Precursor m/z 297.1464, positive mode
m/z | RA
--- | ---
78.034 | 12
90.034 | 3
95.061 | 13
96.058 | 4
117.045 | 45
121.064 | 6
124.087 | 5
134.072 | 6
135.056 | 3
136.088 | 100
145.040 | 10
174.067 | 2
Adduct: [M+H]+
Formula: C15H16N6O
Precursor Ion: C15H17N6O+
Smiles: Cc1nc(C2CCCN2C(=O)c2ccc(C#N)c(C)n2)n[nH]1
Instrument: Bruker timsTOF Pro 2
Collision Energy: 40 eV
Ccs: 175.9
